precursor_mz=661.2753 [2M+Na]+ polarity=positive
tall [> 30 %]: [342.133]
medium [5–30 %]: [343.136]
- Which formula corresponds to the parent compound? C18H17N5O
- MS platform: Bruker timsTOF Pro 2
- Collision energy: 20 eV
- Collision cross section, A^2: 261.7
